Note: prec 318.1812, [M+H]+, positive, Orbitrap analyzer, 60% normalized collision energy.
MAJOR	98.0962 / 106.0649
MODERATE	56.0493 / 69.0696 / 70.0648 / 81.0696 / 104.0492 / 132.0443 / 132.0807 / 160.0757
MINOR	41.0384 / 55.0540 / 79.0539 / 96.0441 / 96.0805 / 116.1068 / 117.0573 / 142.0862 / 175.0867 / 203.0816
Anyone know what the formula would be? C17H23N3O3. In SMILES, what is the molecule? CC1(O)CCCN(C(=O)NC2CCN(c3ccccc3)C2=O)C1.
